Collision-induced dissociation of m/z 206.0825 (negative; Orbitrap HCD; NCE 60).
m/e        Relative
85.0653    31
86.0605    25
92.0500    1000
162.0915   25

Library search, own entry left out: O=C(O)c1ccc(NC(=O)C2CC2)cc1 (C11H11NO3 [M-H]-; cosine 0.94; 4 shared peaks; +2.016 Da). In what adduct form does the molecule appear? [M-H]-. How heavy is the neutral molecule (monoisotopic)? 207.0895. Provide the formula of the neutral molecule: C11H13NO3. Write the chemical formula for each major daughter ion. 92.0500 C6H6N-. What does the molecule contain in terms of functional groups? carboxylic acid, amide, benzene ring. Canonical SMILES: CC(C)C(=O)Nc1ccc(C(=O)O)cc1. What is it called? 4-(isobutyrylamino)benzoic acid.
